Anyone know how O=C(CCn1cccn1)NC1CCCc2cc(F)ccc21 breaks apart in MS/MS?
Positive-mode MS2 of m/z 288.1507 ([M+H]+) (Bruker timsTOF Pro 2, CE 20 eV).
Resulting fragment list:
strong (>30%): 149.0767 [C10H10F+]
medium (5-30%): 140.0824 [C6H10N3O+] 123.0558 [C6H7N2O+]
